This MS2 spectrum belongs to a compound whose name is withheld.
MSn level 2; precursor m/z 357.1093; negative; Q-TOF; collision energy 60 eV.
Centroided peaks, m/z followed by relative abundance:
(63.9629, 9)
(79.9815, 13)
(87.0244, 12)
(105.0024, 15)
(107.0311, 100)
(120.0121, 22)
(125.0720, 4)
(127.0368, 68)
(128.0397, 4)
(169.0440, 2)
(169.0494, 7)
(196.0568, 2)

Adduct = [M-H]-
Formula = C16H20F2N2O3S
Smiles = N(C(=O)c1ccc(C(F)F)cc1)C1CCN(S(=O)(=O)C2CC2)CC1
